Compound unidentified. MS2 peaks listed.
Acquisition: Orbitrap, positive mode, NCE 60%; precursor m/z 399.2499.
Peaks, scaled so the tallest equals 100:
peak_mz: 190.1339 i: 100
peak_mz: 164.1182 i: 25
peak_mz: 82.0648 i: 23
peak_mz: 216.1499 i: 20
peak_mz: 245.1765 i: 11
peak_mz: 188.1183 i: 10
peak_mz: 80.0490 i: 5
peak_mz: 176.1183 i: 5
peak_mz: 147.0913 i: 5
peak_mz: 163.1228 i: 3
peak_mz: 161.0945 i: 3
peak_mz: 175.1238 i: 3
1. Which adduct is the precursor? [M+H]+
2. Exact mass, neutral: 398.2430
3. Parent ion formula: C21H31N6O2+
4. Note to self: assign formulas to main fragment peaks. 190.1339 C11H16N3+; 164.1182 C9H14N3+; 82.0648 C5H8N+
5. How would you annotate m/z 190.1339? C11H16N3+
6. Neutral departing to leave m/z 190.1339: C10H15N3O2
7. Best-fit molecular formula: C21H30N6O2
8. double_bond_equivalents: 10
9. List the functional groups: tertiary amine; aniline nitrogen; piperazine; pyrimidine
10. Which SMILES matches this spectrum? Cc1nc(C2CC2)nc(N2CCN(Cc3nnc(C4CCOCC4)o3)CC2)c1C
